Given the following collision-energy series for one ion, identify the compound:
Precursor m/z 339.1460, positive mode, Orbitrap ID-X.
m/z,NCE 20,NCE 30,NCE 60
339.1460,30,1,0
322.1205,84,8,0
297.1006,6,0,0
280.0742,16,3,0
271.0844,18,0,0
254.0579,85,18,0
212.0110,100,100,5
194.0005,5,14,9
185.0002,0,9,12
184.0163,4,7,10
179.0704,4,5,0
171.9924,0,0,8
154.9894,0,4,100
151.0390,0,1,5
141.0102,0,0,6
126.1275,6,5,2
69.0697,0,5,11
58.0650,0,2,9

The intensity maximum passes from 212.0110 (C9H7ClNO3+) at low energy to 154.9894 (C7H4ClO2+) at high energy.
Question: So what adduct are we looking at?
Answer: [M+H]+
Question: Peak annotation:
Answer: 322.1205 C17H21ClNO3+; 280.0742 C14H15ClNO3+; 271.0844 C12H16ClN2O3+; 254.0579 C12H13ClNO3+; 212.0110 C9H7ClNO3+; 194.0005 C9H5ClNO2+; 154.9894 C7H4ClO2+; 69.0697 C5H9+
Question: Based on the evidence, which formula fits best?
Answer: C17H23ClN2O3
Question: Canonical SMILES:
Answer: CC(C)N(C(=O)COc1ccc(Cl)cc1C(N)=O)C1CCCC1
